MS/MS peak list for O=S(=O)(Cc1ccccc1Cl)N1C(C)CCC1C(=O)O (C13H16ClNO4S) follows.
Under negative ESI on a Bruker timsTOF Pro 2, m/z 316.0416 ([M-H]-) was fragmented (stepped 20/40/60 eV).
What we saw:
79.958, 2 (O3S-) / 125.016, 20 (C7H6Cl-) / 128.071, 100 (C6H10NO2-) / 188.978, 11 (C7H6ClO2S-) / 236.085, 6 / 316.042, 45 (C13H15ClNO4S-)
